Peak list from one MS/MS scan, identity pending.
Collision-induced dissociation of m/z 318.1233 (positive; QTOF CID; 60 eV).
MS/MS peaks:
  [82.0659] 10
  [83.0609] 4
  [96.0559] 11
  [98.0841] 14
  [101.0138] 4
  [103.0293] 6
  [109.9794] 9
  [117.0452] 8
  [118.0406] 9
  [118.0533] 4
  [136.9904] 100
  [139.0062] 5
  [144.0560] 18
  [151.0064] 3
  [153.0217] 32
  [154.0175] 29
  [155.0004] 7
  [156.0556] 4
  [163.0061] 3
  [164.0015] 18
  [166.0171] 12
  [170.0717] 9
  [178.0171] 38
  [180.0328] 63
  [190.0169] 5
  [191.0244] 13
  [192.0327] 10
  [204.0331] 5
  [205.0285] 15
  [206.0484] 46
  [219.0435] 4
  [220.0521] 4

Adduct [M+H]+ -> M = 318.1233 - 1.0073 = 317.1160 Da
Tolerance 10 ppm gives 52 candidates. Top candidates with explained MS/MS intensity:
C11H19N5O4S +0.8 ppm, 91%
C19H15N3O2 -1.3 ppm, 75%
C14H16ClN7 +1.4 ppm, 100%
C10H17FN7O2P -1.6 ppm, 91%
C8H20FN5O5S -2.8 ppm, 78%
Chosen: C14H16ClN7. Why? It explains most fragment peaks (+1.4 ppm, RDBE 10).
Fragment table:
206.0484 C10H9ClN3+, loss of C4H8N4
180.0328 C8H7ClN3+, loss of C6H10N4
178.0171 C8H5ClN3+, loss of C6H12N4
154.0175 C6H5ClN3+, loss of C8H12N4
153.0217 C7H6ClN2+, loss of C7H11N5
144.0560 C8H6N3+, loss of C6H11ClN4
136.9904 C6H2ClN2+, loss of C8H15N5
Interpreted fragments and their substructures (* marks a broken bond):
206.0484 *CCN(CC*)c1ncc(C#N)cc1Cl
154.0175 *N(*)c1ncc(C#N)cc1Cl
136.9904 *c1ncc(C#N)cc1Cl
Identification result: 5-chloro-6-{4-[(5-methyl-1H-1,2,4-triazol-3-yl)methyl]piperazin-1-yl}pyridine-3-carbonitrile (C14H16ClN7) with SMILES Cc1nc(CN2CCN(c3ncc(C#N)cc3Cl)CC2)n[nH]1.
